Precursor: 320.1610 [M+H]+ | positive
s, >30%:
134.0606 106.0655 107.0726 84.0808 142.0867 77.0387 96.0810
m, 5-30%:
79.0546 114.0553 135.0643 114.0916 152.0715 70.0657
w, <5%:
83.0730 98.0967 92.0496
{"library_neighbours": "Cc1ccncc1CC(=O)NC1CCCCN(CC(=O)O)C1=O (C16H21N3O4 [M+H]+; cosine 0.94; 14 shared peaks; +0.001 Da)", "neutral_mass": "319.1532", "formula": "C16H21N3O4", "smiles": "Cc1ccc(CC(=O)NC2CCCCN(CC(=O)O)C2=O)cn1", "instrument": "Bruker timsTOF Pro 2", "collision_energy": "60 eV", "ccs": "170.1"}
